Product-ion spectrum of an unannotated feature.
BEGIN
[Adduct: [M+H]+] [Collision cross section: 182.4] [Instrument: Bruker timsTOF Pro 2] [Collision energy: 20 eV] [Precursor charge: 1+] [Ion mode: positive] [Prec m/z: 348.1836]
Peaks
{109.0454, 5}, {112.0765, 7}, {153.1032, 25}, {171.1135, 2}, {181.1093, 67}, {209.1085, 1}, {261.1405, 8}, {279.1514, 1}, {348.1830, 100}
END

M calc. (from [M+H]+): 348.1836 - 1.0073 = 347.1763 Da
Taking C17H22FN5O2 from the 40 candidates at 10 ppm (+1.6 ppm error, RDBE 9).
Proposed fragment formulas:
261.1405 C15H18FN2O+, loss of C2H5N3O
112.0765 C6H10NO+, loss of C11H13FN4O
109.0454 C7H6F+, loss of C10H17N5O2; fluorobenzyl
Substructures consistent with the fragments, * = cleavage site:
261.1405 *CC1(*)CCN(CC(=O)N(C)Cc2ccc(F)cc2)C1
112.0765 *CN1CCC(O)(C*)C1
109.0454 *Cc1ccc(F)cc1
This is N-[(4-fluorophenyl)methyl]-2-{3-hydroxy-3-[(1H-1,2,3-triazol-1-yl)methyl]pyrrolidin-1-yl}-N-methylacetamide (C17H22FN5O2): CN(Cc1ccc(F)cc1)C(=O)CN1CCC(O)(Cn2ccnn2)C1
